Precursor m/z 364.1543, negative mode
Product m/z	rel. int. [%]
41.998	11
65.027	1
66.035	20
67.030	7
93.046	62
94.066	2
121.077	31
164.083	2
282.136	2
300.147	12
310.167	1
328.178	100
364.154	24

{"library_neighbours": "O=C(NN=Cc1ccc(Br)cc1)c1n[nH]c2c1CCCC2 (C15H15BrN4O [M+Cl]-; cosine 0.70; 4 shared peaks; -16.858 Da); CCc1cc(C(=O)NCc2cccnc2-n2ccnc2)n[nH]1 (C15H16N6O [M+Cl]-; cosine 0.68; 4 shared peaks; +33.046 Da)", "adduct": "[M+Cl]-", "neutral_mass": "329.1852", "candidate_formulas": "C17H23N5O2 (-0.8 ppm), C14H27ClF3N3 (+1.0 ppm), C9H25ClFN9O (-1.7 ppm), C12H26F3N5S (-3.7 ppm); 13 CHNOPSFCl formulas within 5 ppm", "formula": "C17H23N5O2", "fragments": "328.178 C17H22N5O2-; 121.077 C7H9N2-; 93.046 C5H5N2-", "smiles": "O=C(NC1CC(Cn2cccn2)CC1O)c1[nH]ncc1C1CCC1", "instrument": "Orbitrap ID-X, MSn scans merged into one pseudo-MS2", "collision_energy": "stepped or merged NCE 15/20/40/60"}
